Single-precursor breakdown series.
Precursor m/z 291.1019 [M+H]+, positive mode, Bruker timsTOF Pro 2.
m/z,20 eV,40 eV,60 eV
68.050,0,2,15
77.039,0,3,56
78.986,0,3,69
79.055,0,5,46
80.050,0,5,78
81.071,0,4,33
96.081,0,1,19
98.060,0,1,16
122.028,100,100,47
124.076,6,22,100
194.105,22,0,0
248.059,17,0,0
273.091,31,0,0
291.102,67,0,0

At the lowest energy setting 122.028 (C3H8NO2S+) is the base peak; at the highest, 124.076 (C7H10NO+) is.
Main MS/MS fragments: 273.091 C11H17N2O4S+, 248.059 C9H14NO5S+, 194.105 C10H14N2O2+, 124.076 C7H10NO+, 122.028 C3H8NO2S+, 98.060 C5H8NO+, 96.081 C6H10N+, 81.071 C6H9+
What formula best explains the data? C11H18N2O5S
Candidate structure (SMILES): CN(CC(=O)N1C2CCC1C(C(=O)O)C2)S(C)(=O)=O
